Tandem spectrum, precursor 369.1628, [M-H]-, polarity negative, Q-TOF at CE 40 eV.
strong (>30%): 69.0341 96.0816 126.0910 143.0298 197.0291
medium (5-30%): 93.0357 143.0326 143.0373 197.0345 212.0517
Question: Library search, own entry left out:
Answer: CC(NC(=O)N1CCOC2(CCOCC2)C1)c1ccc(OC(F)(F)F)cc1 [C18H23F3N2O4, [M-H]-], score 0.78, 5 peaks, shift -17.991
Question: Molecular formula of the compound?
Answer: C18H24F2N2O4
Question: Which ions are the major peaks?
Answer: 197.0291 C9H5F2NO2-, 126.0910 C7H12NO-, 69.0341 C4H5O-
Question: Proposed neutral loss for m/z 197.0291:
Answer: C9H18NO2
Question: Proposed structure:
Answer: CC(NC(=O)N1CCOC2(CCOCC2)C1)c1ccc(OC(F)F)cc1
Question: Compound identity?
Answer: N-{1-[4-(difluoromethoxy)phenyl]ethyl}-1,9-dioxa-4-azaspiro[5.5]undecane-4-carboxamide
